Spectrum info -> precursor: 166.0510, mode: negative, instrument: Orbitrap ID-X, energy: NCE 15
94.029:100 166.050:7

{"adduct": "[M-H]-", "candidate_formulas": "C8H9NO3 (+0.2 ppm), C6H11F2NS (+1.5 ppm)", "formula": "C8H9NO3", "precursor_ion": "C8H8NO3-", "smiles": "O=C(O)CCn1ccccc1=O"}
